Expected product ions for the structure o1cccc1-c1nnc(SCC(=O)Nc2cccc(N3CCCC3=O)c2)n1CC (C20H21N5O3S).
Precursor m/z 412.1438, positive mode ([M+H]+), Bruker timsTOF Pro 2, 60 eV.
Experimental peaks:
strong (>30%): 94.0291 121.0400
medium (5-30%): 95.0131 122.0605 [C7H8NO+] 145.0771 [C9H9N2+] 149.0348 180.0235 [C7H6N3OS+] 194.0390 [C8H8N3OS+]
weak (<5%): 93.0212 136.0510 [C6H6N3O+] 159.0913 [C10H11N2+] 160.0757 [C10H10NO+] 161.0730 177.1030 [C10H13N2O+] 187.0868 [C11H11N2O+] 189.1026 [C11H13N2O+] 236.0493
CCS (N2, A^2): 187.8
